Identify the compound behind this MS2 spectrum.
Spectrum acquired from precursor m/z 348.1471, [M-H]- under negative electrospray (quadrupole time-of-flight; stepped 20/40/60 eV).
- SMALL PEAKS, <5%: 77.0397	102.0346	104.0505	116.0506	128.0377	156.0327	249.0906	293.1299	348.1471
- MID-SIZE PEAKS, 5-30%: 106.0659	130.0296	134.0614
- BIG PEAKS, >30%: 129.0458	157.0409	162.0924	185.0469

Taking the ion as [M-H]-, the neutral mass is 348.1471 + 1.0073 = 349.1544 Da.
Elemental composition C19H19N5O2 (+1.4 ppm, RDBE 13), picked from 54 formulas within 10 ppm.
Product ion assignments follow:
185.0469 C9H5N4O-, loss of C10H13NO
162.0924 C10H12NO-, loss of C9H6N4O
134.0614 C8H8NO-, loss of C11H10N4O
130.0296 C8H4NO-, loss of C11H14N4O
106.0659 C7H8N-, loss of C12H10N4O2
Parts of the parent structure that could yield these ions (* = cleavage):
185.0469 *C(=O)Cc1ccc(-n2cnnn2)cc1
162.0924 *N(c1ccccc1)C1CCOC1
134.0614 *CC(=O)N(*)c1ccccc1
130.0296 *CC(=O)N(*)c1ccccc1
Result: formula C19H19N5O2, SMILES O=C(Cc1ccc(-n2cnnn2)cc1)N(c1ccccc1)C1CCOC1
